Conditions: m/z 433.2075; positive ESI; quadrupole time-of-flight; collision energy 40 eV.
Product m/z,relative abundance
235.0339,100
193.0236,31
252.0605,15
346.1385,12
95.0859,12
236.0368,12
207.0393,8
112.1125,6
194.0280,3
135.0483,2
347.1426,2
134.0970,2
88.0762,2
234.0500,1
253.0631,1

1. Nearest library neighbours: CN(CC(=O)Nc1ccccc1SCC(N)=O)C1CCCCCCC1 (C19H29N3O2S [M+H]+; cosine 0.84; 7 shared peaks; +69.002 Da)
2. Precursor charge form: [M+H]+
3. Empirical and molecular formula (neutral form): C22H29FN4O2S
4. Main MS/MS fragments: 346.1385 C18H21FN3OS+; 252.0605 C11H11FN3OS+; 235.0339 C11H8FN2OS+; 207.0393 C10H8FN2S+; 193.0236 C9H6FN2S+; 112.1125 C7H14N+; 95.0859 C7H11+
5. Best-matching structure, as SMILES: O=C(CSc1ncc(-c2ccc(F)cc2)[nH]1)NCC1(N2CCOCC2)CCCCC1
